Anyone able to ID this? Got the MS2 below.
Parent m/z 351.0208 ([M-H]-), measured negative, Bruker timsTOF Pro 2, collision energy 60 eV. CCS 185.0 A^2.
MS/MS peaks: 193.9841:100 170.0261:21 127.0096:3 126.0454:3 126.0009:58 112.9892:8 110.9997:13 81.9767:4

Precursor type [M-H]-; M(neutral) = 351.0208 + 1.0073 = 352.0281 Da.
Accurate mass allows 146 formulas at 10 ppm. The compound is C15H13ClN2O4S (-1.1 ppm, 10 rings plus double bonds).
How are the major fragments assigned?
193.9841 C9H5ClNS-, loss of C6H7NO4
112.9892 C4HO4-, loss of C11H11ClN2S
110.9997 C6H4Cl-, loss of C9H8N2O4S
81.9767 C3NS-, loss of C12H12ClNO4
Our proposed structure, O=C(O)C1CN(C(=O)c2csc(-c3ccc(Cl)cc3)n2)CCO1, matches the formula C15H13ClN2O4S.
